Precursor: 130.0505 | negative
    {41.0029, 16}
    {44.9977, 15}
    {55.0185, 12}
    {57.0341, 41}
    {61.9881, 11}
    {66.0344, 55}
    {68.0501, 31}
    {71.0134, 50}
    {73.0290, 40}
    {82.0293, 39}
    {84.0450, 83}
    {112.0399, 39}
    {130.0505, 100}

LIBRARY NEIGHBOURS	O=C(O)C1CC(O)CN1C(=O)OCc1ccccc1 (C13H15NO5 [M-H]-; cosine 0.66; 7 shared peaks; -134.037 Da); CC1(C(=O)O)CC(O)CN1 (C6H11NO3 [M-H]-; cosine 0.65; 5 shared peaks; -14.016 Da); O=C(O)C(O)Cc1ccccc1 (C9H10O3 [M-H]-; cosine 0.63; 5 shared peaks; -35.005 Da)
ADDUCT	[M-H]-
FORMULA	C5H9NO3
FRAGMENTS	84.0450 C4H6NO-, 71.0134 C3H3O2-, 66.0344 C4H4N-
CLASS	Amino acids, peptides, and analogues
NP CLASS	Amino acids and Peptides; Small peptides
SMILES	O=C(O)C1CC(O)CN1
NAME	cis-4-Hydroxy-D-proline
REPORTED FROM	Vicia faba, Caenorhabditis elegans, Homo sapiens
INSTRUMENT	Orbitrap ID-X
COLLISION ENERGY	NCE 45%
